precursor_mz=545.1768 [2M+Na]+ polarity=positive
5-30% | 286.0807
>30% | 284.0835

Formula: C13H15N3OS
Precursor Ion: C26H30N6NaO2S2+
Instrument: Bruker timsTOF Pro 2
Collision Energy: 20/40/60 eV combined
Ccs: 242.9
